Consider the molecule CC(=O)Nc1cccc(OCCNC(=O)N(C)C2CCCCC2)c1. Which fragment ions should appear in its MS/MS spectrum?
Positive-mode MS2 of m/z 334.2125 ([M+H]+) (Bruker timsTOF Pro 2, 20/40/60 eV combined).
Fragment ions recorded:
334.213 58
252.134 38
221.092 12
195.113 67
183.150 75
179.082 13
152.072 25
140.108 93
114.128 37
110.061 30
101.072 93
83.086 100
